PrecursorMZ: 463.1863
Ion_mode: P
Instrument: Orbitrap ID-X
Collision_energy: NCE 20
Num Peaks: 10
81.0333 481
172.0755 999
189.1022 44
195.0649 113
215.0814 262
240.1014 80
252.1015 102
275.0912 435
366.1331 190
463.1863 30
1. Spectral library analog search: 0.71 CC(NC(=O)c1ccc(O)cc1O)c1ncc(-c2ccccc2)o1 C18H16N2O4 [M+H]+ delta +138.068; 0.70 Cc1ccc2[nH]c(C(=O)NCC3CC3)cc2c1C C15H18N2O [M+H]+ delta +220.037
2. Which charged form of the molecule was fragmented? [M+H]+
3. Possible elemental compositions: C26H26N2O6 (-0.1 ppm), C21H35ClF4S2 (-3.2 ppm), C13H29Cl2F5N8 (-4.8 ppm); 124 CHNOPSFCl formulas within 5 ppm
4. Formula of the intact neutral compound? C26H26N2O6
5. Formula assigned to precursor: C26H27N2O6+
6. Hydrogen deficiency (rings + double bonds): 15
7. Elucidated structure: COc1cc(C(=O)N(Cc2ccco2)Cc2cc3ccc(C)cc3[nH]c2=O)cc(OC)c1OC
